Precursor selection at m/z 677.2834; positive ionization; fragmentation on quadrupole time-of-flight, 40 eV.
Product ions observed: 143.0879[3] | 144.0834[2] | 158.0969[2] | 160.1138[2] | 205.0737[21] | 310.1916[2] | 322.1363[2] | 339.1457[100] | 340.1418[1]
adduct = [2M+H]+
formula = C18H18N4O3
smiles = CC1(c2ccccc2)CN(C(=O)c2cccn3c(=O)[nH]nc23)CCO1
